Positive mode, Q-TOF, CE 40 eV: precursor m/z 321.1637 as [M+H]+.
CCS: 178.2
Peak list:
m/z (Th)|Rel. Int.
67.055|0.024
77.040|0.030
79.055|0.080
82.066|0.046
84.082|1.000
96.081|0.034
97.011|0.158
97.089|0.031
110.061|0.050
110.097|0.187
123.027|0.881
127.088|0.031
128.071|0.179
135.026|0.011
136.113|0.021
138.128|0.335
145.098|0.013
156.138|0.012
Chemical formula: C17H24N2O2S
Key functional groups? urea; piperidine; thiophene
What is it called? rac-4-cyclobutoxy-N-[(1R,2S)-2-(thiophen-3-yl)cyclopropyl]piperidine-1-carboxamide
Give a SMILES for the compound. O=C(NC1CC1c1ccsc1)N1CCC(OC2CCC2)CC1
